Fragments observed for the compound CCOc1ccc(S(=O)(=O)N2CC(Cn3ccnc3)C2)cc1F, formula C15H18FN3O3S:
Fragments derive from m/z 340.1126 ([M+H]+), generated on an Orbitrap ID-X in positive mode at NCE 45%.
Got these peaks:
# tall
109.0758	127.0188	167.0614	174.9859	203.0172	340.1122
# medium
69.0446	139.0300
